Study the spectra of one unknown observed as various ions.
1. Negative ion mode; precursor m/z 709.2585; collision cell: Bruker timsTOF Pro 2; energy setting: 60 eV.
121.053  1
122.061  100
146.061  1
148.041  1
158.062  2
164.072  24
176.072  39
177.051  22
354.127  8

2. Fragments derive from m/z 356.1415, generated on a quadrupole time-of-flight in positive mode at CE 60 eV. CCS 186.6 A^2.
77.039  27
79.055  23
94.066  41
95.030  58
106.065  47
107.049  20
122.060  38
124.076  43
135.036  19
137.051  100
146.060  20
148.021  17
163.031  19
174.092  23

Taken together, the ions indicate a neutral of 355.1329 from 709.2585 as [2M-H]-; 355.1342 from 356.1415 as [M+H]+.
Q: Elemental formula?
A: C19H18FN3O3
Q: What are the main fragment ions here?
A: from the [M+H]+ precursor, 137.051 C7H6FN2+; 124.076 C7H10NO+; 106.065 C7H8N+; 95.030 C6H4F+; 94.066 C6H8N+
Q: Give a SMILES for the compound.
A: Cc1ccc(NC(=O)CCCc2nc(-c3ccc(F)cc3)no2)c(O)c1
